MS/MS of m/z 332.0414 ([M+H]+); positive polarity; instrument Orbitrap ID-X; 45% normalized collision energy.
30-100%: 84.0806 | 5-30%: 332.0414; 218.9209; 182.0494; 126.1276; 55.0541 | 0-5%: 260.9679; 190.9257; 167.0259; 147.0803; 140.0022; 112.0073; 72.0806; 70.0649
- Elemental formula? C14H19BrClNO
- Putative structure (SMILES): Clc1cc(Br)ccc1OCCCCN1CCCC1
